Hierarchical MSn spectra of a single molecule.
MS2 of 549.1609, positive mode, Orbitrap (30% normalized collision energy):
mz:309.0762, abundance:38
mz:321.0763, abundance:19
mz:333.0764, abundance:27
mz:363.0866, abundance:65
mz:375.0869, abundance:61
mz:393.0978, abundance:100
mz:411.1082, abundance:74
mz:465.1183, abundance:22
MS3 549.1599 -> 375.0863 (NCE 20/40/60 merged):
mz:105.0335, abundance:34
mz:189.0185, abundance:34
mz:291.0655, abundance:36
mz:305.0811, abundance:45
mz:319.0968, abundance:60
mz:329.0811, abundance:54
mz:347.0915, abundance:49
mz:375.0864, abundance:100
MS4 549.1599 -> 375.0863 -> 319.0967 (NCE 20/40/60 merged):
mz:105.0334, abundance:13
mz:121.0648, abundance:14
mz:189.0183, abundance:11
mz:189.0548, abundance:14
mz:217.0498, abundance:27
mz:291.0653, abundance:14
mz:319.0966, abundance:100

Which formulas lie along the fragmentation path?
C26H29O13+ -(C4H14O7)-> C22H15O6+ -(C2O2)-> C20H15O4+
Question: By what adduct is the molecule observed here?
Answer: [M+H]+
Question: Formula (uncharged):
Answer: C26H28O13
Question: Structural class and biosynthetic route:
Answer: Shikimates and Phenylpropanoids > Flavonoids
Question: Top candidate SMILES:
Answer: O=c1cc(-c2ccccc2)oc2c(C3OCC(O)C(O)C3O)c(O)c(C3OC(CO)C(O)C(O)C3O)c(O)c12
Question: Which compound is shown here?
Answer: Chrysin 6-C-glucoside 8-C-arabinoside
